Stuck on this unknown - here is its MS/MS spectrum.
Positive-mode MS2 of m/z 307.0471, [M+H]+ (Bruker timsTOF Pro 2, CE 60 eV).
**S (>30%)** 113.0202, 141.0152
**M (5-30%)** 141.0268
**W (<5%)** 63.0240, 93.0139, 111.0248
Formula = C13H8F2N4OS
Smiles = O=C(Nc1nnc(-c2cccs2)[nH]1)c1cccc(F)c1F
